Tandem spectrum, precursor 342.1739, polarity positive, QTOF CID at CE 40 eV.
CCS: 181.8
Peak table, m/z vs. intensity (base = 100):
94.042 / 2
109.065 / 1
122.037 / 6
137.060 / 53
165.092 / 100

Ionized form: [M+H]+. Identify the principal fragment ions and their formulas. 165.092 C10H13O2+; 137.060 C8H9O2+; 122.037 C7H6O2+. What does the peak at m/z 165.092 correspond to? C10H13O2+. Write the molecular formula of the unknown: C17H27NO4S. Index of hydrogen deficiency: 5. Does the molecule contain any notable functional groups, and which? methoxy, tertiary amine, benzene ring. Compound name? 4-[(3-ethoxy-4-methoxyphenyl)methyl]-7,7-dimethyl-1lambda6,4-thiazepane-1,1-dione. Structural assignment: CCOc1cc(CN2CCC(C)(C)S(=O)(=O)CC2)ccc1OC.
